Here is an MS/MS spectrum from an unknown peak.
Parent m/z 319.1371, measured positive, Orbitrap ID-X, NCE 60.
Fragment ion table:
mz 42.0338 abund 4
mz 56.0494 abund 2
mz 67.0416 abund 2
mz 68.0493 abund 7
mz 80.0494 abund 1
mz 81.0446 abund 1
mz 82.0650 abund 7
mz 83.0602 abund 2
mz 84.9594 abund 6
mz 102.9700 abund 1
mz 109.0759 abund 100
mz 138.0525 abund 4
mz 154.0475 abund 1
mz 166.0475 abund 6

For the [M+H]+ case the neutral comes to 319.1371 - 1.0073 = 318.1298 Da.
Taking C13H17F3N4O2 from the 20 candidates at 5 ppm (-1.7 ppm error, RDBE 6).
Explaining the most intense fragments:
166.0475 C6H7F3NO+, loss of C7H11N3O
138.0525 C5H7F3N+, loss of C8H11N3O2
109.0759 C6H9N2+, loss of C7H9F3N2O2
82.0650 C5H8N+, loss of C8H10F3N3O2
68.0493 C4H6N+, loss of C9H12F3N3O2
42.0338 C2H4N+, loss of C11H14F3N3O2
Substructures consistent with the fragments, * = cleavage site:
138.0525 *C1CN(*)CC1C(F)(F)F
109.0759 *C(C)c1cnn(C)c1
The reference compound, CC(C(=O)N1CC(C(N)=O)C(C(F)(F)F)C1)c1cnn(C)c1, has the formula C13H17F3N4O2.
